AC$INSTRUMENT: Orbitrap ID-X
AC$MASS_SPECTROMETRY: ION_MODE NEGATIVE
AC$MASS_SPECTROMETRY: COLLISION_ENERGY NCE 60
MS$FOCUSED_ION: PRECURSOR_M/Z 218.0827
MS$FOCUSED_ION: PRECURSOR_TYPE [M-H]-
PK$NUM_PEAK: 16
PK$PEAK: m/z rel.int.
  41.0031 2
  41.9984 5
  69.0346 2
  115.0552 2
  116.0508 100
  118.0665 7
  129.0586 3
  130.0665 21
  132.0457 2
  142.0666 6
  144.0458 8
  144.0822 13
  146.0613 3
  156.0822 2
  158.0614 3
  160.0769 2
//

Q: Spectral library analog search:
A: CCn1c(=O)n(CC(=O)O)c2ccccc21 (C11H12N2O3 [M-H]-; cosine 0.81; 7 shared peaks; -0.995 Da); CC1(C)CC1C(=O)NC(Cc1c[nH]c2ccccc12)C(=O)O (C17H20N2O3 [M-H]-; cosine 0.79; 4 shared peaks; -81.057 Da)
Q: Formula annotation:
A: C12H13NO3
Q: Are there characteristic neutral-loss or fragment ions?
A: 41.9984 = cyanate
Q: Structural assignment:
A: O=C(O)CN1C(=O)CCCc2ccccc21
